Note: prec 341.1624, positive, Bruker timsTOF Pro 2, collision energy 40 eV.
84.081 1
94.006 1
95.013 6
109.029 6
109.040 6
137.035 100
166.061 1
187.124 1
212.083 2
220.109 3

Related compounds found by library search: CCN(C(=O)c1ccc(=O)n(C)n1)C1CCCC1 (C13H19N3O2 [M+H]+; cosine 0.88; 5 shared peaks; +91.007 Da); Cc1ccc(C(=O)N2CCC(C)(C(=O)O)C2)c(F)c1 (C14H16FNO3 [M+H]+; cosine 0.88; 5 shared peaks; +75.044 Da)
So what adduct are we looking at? [M+H]+
Best-fit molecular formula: C18H20N4O3
What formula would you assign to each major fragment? 137.035 C6H5N2O2+; 109.040 C5H5N2O+
What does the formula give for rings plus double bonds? 11
Molecular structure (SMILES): Cn1nc(C(=O)N2CCCC(C(=O)Nc3ccccc3)C2)ccc1=O
